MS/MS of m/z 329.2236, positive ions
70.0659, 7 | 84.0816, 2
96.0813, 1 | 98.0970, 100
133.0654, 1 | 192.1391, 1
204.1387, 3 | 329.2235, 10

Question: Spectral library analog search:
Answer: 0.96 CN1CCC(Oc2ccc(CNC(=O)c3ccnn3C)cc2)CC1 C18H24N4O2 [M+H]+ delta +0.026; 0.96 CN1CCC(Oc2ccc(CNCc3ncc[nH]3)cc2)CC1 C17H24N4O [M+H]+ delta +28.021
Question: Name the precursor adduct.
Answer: [M+H]+
Question: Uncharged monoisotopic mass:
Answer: 328.2151
Question: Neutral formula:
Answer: C20H28N2O2
Question: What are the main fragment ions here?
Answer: 204.1387 C13H18NO+, 98.0970 C6H12N+, 70.0659 C4H8N+
Question: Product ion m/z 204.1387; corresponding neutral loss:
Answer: C7H11NO
Question: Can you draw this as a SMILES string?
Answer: CN1CCC(Oc2ccc(CNC(=O)CC3C=CCC3)cc2)CC1
Question: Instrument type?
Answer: Bruker timsTOF Pro 2
Question: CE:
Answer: 40 eV
Question: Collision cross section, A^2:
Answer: 196.4
